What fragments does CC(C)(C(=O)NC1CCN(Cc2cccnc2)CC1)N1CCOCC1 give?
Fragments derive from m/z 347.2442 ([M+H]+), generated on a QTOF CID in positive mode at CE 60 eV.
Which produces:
82.065 3 C5H8N+
84.081 20 C5H10N+
86.060 2 C4H8NO+
92.050 11 C6H6N+
94.065 3 C6H8N+
128.107 100 C7H14NO+
CCS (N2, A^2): 185.7
